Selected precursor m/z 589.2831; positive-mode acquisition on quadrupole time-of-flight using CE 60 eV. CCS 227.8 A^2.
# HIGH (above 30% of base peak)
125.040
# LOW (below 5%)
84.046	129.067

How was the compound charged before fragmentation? [2M+H]+
Exact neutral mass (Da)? 294.1380
What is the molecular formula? C15H19FN2O3
Proposed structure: CC(C)Oc1ccc(CNC(=O)C2CCC(=O)N2)cc1F
